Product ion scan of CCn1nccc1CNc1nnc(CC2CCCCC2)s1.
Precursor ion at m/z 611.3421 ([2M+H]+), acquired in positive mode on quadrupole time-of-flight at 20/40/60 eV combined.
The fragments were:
{"masses": [81.0439, 109.0770, 110.0762, 210.1073, 306.1748], "heights": [3, 25, 3, 2, 100]}
